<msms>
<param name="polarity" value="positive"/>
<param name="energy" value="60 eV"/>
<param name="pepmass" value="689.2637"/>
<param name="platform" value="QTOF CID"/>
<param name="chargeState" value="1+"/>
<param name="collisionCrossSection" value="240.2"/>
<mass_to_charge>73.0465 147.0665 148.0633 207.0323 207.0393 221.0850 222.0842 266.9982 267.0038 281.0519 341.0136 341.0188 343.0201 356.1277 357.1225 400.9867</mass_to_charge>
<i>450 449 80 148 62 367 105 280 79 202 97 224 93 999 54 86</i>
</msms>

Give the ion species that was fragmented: [2M+Na]+. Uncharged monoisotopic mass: 333.1376. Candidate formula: C18H20FNO4. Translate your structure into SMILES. C1CC2(C(=O)N3CCOc4cccc(F)c4C3)CCC1(C(=O)O)C2.
